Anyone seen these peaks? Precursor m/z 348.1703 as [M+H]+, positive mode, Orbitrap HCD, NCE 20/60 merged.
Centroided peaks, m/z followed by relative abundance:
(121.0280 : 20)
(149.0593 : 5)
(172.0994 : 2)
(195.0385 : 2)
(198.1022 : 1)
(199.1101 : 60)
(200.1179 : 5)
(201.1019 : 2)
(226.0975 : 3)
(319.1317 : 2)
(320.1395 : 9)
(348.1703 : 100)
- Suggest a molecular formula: C21H21N3O2
- Deduce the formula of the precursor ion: C21H22N3O2+
- Structural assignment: CCOc1ccc(C(=O)Nc2cccc(-c3cnc4n3CCC4)c2)cc1
